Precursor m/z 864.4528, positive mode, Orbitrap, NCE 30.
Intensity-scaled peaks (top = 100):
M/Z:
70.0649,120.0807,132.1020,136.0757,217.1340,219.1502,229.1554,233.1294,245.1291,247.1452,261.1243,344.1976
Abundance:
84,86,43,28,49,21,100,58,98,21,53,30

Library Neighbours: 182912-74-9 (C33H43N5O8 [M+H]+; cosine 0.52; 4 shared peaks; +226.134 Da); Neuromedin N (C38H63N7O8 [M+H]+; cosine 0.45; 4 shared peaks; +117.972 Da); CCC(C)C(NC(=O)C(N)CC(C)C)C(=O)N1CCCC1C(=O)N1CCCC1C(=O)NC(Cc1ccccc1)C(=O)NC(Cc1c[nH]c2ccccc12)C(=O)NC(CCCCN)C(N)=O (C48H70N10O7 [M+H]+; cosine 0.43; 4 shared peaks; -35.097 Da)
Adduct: [M+H]+
Neutral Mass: 863.4429
Formula: C44H61N7O11
Name: H-Tyr-Pro-Phe-Val-Glu-Pro-Ile-OH
Smiles: CCC(C)C(NC(=O)C1CCCN1C(=O)C(CCC(=O)O)NC(=O)C(NC(=O)C(Cc1ccccc1)NC(=O)C1CCCN1C(=O)C(N)Cc1ccc(O)cc1)C(C)C)C(=O)O
